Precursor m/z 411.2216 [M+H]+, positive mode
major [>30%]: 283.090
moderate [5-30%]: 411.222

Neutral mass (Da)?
410.2140
Determine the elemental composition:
C23H30N4OS
Top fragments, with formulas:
283.090 C16H15N2OS+
Structure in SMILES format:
c1(-c2ccc(C(=O)N3CCN(CCC)CC3)cc2)ccc(N2CCSCC2)nc1
Annotated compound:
4-{5-[4-(4-PROPYLPIPERAZINE-1-CARBONYL)PHENYL]PYRIDIN-2-YL}THIOMORPHOLINE
Which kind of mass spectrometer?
Orbitrap ID-X
CE:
NCE 30
